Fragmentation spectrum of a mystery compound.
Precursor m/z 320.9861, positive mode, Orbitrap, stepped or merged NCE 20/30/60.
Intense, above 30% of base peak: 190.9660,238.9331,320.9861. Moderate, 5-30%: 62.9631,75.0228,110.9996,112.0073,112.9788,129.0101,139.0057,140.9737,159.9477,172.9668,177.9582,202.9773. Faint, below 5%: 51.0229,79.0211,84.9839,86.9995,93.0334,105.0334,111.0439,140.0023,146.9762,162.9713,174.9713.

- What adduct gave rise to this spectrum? [M+H]+
- Computed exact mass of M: 319.9789
- Give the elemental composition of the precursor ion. C11H11Cl2N2O3S+
- Fragment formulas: 238.9331 C7H5Cl2O3S+, 159.9477 C6H2Cl2O+, 112.0073 C6H5Cl+, 110.9996 C6H4Cl+
- formula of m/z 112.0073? C6H5Cl+
- The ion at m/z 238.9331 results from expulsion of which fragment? C4H6N2
- Elemental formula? C11H10Cl2N2O3S
- how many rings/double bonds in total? 7
- Contained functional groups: methoxy, benzene ring, imidazole, aryl chloride
- Enter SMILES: COc1c(S(=O)(=O)n2cnc(C)c2)ccc(Cl)c1Cl
